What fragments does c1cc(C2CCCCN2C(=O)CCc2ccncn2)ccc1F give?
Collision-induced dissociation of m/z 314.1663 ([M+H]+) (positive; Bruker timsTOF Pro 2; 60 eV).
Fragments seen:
m/z 79.0297 5 / 80.0500 13 / 107.0608 100 / 109.0453 3 / 135.0563 11
Ion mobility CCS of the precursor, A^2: 175.8
